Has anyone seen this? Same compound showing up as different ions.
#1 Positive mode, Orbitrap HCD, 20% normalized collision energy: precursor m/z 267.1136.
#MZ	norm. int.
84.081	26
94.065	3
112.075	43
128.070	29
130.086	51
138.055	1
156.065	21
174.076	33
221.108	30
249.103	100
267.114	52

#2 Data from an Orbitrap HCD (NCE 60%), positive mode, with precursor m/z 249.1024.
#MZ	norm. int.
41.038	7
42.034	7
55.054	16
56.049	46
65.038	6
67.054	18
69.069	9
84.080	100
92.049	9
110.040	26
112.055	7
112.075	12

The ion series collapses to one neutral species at 266.1063 from 267.1136 as [M+H]+, 266.1057 from 249.1024 as [M+H-H2O]+.
FORMULA: C13H15FN2O3
FRAGMENTS: from the [M+H-H2O]+ precursor, 110.040 C6H5FN+; 84.080 C5H10N+; 67.054 C5H7+; 56.049 C3H6N+; 55.054 C4H7+
SMILES: O=C(O)C1CCCN(C(=O)Nc2ccccc2F)C1
